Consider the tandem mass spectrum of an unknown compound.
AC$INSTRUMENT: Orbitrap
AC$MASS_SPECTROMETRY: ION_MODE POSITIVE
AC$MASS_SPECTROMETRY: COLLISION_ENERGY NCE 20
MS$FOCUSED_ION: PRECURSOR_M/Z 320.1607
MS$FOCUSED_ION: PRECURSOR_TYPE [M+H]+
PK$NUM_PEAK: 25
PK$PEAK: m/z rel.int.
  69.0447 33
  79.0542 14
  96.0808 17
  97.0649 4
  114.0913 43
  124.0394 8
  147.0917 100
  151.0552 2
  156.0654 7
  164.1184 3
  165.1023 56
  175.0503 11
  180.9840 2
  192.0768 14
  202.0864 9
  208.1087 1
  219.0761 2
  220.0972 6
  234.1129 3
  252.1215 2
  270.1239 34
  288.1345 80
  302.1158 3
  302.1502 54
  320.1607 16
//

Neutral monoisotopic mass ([M+H]+): 320.1607 - 1.0073 = 319.1534 Da
Candidate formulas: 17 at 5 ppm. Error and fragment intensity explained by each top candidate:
C16H21N3O4 +0.7 ppm, 91%
C14H23F2N3OS +1.4 ppm, 84%
C9H21N9O2S -1.5 ppm, 83%
Peak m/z 175.0503 is consistent with C9H7N2O2+, a subformula of C16H21N3O4 but not of C14H23F2N3OS.
Formula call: C16H21N3O4 | +0.7 ppm | RDBE 8
Fragment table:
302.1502 C16H20N3O3+, loss of water (H2O)
288.1345 C15H18N3O3+, loss of methanol (CH4O)
165.1023 C9H13N2O+, loss of C7H9NO3
147.0917 C9H11N2+, loss of C7H11NO4
114.0913 C6H12NO+, loss of C10H10N2O3
Formula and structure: C16H21N3O4; COCc1ccoc1C(=O)NC1CC(Cn2cccn2)CC1O
